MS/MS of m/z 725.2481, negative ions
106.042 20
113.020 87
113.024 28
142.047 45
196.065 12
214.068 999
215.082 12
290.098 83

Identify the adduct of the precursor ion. [2M-H]-
Identify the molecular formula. C19H19F2NO4
For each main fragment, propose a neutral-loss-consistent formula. 214.068 C10H10F2NO2-; 142.047 C7H6F2N-
Functional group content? carboxylic acid; amide; methoxy; benzene ring; aryl fluoride
Best-matching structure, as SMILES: c1cc(CC(=O)N(CCC(=O)O)Cc2ccc(F)c(F)c2)ccc1OC
Instrument: Bruker timsTOF Pro 2
Energy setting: 60 eV
CCS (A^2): 254.1
